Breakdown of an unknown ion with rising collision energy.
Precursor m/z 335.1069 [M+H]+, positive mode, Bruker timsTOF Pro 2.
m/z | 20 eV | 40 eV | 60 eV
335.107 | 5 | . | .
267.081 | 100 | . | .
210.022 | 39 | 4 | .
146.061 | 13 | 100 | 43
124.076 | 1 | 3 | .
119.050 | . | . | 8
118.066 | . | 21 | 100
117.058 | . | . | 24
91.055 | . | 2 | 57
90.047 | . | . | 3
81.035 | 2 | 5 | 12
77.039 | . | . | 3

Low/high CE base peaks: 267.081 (C12H15N2O3S+) / 118.066 (C8H8N+).
Major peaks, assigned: 267.081 C12H15N2O3S+, 210.022 C9H8NO3S+, 146.061 C9H8NO+, 118.066 C8H8N+, 117.058 C8H7N+, 91.055 C7H7+, 81.035 C5H5O+. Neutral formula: C16H18N2O4S. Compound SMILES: CCN(Cc1ccoc1)S(=O)(=O)c1ccc2c(c1)C(=O)NCC2.
